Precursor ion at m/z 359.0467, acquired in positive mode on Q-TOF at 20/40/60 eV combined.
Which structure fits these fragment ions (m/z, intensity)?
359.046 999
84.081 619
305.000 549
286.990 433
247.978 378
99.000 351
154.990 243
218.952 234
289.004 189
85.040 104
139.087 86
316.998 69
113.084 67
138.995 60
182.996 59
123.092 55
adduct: [M+H]+
formula: C14H15ClN2O5S
groups: carboxylic acid, lactam, sulfonamide, benzene ring, aryl chloride
smiles: O=C(O)c1ccc(S(=O)(=O)N2CC(=O)N(CC3CC3)C2)c(Cl)c1
